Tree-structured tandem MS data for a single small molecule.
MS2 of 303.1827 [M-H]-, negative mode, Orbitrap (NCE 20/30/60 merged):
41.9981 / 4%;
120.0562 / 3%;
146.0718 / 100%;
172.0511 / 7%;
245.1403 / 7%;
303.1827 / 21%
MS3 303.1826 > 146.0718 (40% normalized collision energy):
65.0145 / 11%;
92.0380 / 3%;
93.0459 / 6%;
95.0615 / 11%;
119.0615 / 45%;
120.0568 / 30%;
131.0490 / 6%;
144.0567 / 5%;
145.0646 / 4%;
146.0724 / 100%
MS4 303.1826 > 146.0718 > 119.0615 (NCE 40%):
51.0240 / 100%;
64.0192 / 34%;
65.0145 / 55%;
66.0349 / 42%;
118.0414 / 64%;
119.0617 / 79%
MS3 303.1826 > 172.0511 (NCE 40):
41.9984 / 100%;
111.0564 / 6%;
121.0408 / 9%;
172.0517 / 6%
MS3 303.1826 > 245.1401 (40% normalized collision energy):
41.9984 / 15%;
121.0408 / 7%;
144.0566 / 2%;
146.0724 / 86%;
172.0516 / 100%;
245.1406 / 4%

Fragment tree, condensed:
C16H23N4O2- -(C8H15NO2)-> C8H8N3- -(CHN)-> C7H7N2-
C16H23N4O2- -(C7H17NO)-> C9H6N3O-
C16H23N4O2- -(C3H6O)-> C13H17N4O-
Formula: C16H24N4O2
Smiles: c1cc(NC(=O)N(CCC)CC(C)(C)O)cc2nc(C)cn12
